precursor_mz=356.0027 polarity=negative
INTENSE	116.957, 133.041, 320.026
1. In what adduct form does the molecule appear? [M+Cl]-
2. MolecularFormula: C14H12ClN3O2S
3. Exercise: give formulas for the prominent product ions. 320.026 C14H11ClN3O2S-, 133.041 C7H5N2O-, 116.957 C4H2ClS-
4. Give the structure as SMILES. c1nn(CCNC(=O)c2ccc(Cl)s2)cc1-c1ccoc1
5. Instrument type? Orbitrap ID-X
6. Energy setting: NCE 15/20/60 merged
